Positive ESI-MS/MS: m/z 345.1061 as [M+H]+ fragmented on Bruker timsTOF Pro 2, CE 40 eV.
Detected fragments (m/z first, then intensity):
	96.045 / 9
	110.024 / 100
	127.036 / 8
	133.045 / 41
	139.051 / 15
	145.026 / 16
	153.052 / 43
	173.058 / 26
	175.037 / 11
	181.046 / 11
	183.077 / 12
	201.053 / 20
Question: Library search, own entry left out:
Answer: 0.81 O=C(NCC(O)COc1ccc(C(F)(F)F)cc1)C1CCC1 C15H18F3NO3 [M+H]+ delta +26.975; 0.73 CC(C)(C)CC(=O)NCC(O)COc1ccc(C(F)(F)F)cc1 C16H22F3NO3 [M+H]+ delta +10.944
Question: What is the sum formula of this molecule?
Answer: C15H15F3N2O4
Question: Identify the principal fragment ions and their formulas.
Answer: 201.053 C10H8F3O+, 181.046 C10H7F2O+, 175.037 C8H6F3O+, 173.058 C9H8F3+, 145.026 C7H4F3+, 139.051 C6H7N2O2+, 127.036 C7H5F2+, 110.024 C5H4NO2+
Question: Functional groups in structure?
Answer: amide; alcohol; benzene ring; trifluoromethyl
Question: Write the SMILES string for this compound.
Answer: Cc1cc(C(=O)NCC(O)COc2ccc(C(F)(F)F)cc2)no1
